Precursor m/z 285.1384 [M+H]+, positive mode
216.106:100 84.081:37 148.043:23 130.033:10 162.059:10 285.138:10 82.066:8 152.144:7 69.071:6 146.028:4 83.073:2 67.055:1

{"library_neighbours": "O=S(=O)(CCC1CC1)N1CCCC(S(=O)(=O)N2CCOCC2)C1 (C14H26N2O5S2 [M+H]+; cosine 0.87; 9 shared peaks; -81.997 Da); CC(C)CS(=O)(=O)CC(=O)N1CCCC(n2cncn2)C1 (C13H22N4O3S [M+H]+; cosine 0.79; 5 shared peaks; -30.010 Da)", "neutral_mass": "284.1307", "candidate_formulas": "C12H17F5N2 (-0.2 ppm), C12H20N4O2S (+1.5 ppm), C7H21ClN8S (+4.5 ppm), C14H21ClN2O2 (+6.9 ppm), C12H17FN4O3 (+9.3 ppm); 24 CHNOPSFCl formulas within 10 ppm", "formula": "C12H20N4O2S", "fragments": "216.106 C10H18NO2S+; 162.059 C6H12NO2S+; 148.043 C5H10NO2S+; 130.033 C5H8NOS+; 84.081 C5H10N+", "diagnostic_ions": "84.081 = tetrahydropyridinium (piperidine type)", "smiles": "O=S(=O)(CCC1CC1)N1CCCC(n2ccnn2)C1", "instrument": "Bruker timsTOF Pro 2", "collision_energy": "stepped 20/40/60 eV", "ccs": "167.3"}
